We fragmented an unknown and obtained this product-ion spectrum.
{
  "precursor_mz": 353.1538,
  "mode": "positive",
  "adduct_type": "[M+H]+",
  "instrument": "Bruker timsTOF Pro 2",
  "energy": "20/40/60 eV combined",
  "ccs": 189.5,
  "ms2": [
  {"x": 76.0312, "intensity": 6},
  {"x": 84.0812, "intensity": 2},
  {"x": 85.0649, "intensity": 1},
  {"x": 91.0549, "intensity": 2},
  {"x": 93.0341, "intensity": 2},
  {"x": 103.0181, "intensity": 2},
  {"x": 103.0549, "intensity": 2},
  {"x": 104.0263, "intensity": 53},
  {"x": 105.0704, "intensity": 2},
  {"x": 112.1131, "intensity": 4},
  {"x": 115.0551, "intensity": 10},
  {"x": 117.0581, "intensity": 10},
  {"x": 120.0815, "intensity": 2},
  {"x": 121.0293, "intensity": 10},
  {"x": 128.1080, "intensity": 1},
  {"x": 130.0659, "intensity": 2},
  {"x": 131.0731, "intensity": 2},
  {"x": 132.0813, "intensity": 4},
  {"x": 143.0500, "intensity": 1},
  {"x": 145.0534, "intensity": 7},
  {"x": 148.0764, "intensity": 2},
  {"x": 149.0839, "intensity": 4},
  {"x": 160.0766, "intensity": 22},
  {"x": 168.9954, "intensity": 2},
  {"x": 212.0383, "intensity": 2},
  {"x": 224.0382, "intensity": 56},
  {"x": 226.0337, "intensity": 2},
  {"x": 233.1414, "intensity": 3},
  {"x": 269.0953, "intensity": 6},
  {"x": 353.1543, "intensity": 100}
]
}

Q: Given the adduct [M+H]+, what is the neutral mass? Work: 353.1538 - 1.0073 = 352.1465 Da.
70 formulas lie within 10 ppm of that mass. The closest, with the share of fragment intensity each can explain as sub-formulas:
C17H22ClFN4O -0.3 ppm, 95%
C15H18F2N6O2 +1.7 ppm, 95%
C17H24N2O4S +2.4 ppm, 99%
Best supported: C17H24N2O4S, mass error +2.4 ppm, RDBE 7.
Peak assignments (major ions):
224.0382 C10H10NO3S+, loss of C7H15NO
160.0766 C10H10NO+, loss of C7H15NO3S
145.0534 C9H7NO+, loss of C8H18NO3S
121.0293 C7H5O2+, loss of C10H20N2O2S
117.0581 C8H7N+, loss of C9H18NO4S
104.0263 C7H4O+, loss of C10H21N2O3S
76.0312 C6H4+, loss of C11H21N2O4S
The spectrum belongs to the C17H24N2O4S compound CCN(CC1CCCO1)C(=O)c1ccc(S(=O)(=O)NC2CC2)cc1.
